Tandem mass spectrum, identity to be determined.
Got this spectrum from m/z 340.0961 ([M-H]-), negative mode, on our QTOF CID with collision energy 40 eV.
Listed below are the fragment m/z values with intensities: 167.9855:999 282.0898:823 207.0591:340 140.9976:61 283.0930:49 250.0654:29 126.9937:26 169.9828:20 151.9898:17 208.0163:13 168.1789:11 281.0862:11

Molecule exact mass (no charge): 341.1030
Write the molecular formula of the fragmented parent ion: C16H19ClNO5-
Propose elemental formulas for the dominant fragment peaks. 282.0898 C14H17ClNO3-; 167.9855 C7H3ClNO2-
Assign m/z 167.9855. C7H3ClNO2-
What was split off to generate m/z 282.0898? C2H2O2
Suggest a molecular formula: C16H20ClNO5
Sum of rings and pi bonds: 7
Groups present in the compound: carboxylic acid; amide; methoxy; benzene ring; aryl chloride
Structure, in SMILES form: COC1(C(=O)Nc2ccc(OCC(=O)O)c(Cl)c2)CCCCC1
Record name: 2-[2-chloro-4-(1-methoxycyclohexaneamido)phenoxy]acetic acid
